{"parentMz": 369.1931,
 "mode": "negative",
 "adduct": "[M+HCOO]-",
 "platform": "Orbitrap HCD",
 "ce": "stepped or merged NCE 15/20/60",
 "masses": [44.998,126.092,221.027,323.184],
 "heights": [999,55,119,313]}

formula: C19H24N4O
groups: amide; benzene ring; pyrazole
smiles: Cc1nn(-c2ccccc2)c(C)c1C=NNC(=O)C1CCCCC1
name: N'-[(3,5-dimethyl-1-phenyl-1H-pyrazol-4-yl)methylene]cyclohexanecarbohydrazide
